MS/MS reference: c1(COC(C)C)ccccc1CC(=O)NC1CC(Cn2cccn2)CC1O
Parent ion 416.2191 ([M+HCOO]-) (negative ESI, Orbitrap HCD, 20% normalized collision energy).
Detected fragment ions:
(41.9981;3) "CNO-"
(44.9977;100)
(206.0927;11) "C10H12N3O2-"
(370.2130;51) "C21H28N3O3-"
